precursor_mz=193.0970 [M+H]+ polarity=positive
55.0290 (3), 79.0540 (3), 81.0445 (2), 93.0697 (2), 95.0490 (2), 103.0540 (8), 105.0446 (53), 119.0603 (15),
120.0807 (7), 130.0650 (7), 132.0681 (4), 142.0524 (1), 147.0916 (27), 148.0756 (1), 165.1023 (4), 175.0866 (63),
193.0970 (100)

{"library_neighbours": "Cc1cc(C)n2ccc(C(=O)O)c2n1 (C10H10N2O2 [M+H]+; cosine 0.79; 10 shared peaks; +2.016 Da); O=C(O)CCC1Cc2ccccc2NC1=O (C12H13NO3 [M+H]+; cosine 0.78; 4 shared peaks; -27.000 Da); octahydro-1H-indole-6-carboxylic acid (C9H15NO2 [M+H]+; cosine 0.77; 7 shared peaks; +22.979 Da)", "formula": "C10H12N2O2", "neutral_losses": "H2O (water) to 175.0866; CH2O2 (formic acid (or H2O + CO)) to 147.0916", "groups": "carboxylic acid; pyridine", "smiles": "Nc1nc2c(cc1C(=O)O)CCCC2", "instrument": "Orbitrap ID-X", "collision_energy": "NCE 20/45/60 merged"}
